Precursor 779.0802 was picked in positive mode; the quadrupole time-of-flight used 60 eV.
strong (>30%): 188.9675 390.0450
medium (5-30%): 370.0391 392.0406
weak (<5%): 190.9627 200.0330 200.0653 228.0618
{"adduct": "[2M+H]+", "formula": "C16H14F3NO3S2", "fragments": "188.9675 C6H5O3S2+", "smiles": "CS(=O)(=O)c1cc(C(=O)N2CCCc3c2cccc3C(F)(F)F)cs1"}
